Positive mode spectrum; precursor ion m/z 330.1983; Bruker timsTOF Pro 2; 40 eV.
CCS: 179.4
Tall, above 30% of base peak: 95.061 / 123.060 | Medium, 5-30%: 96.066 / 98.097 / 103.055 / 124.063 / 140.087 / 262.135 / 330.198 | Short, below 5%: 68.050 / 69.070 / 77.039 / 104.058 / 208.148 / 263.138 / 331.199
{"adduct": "[M+H]+", "fragments": "262.135 C14H17FN3O+; 140.087 C8H11FN+; 123.060 C8H8F+; 98.097 C6H12N+", "formula": "C19H24FN3O", "rdbe": "9", "groups": "amide; benzene ring; pyrazole; aryl fluoride", "smiles": "Cn1cc(CC(=O)N(CCc2cccc(F)c2)C2CCCC2)cn1", "name": "N-cyclopentyl-N-[2-(3-fluorophenyl)ethyl]-2-(1-methyl-1H-pyrazol-4-yl)acetamide"}
